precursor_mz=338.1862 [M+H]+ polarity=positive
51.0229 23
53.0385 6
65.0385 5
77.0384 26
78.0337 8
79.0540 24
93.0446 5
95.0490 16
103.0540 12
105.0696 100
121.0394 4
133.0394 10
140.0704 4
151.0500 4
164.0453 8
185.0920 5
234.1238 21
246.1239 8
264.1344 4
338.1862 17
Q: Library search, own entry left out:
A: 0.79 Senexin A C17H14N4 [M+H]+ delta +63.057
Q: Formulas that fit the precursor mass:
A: C20H23N3O2 (-0.3 ppm), C11H25FN7O2P (-0.6 ppm), C12H25ClFN7O (-1.2 ppm), C12H27N5O4S (+1.6 ppm), C15H26F3N3S (-3.1 ppm); 14 CHNOPSFCl formulas within 5 ppm
Q: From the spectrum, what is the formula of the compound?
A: C20H23N3O2
Q: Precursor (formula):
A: C20H24N3O2+
Q: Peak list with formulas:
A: 105.0696 C8H9+; 79.0540 C6H7+; 77.0384 C6H5+
Q: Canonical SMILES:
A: Cc1ccc(Cn2c(=O)n(CCC(C)C)c(=O)c3cccnc32)cc1
Q: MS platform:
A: Orbitrap ID-X, MSn scans merged into one pseudo-MS2
Q: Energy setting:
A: merged NCE 20/30/40/60
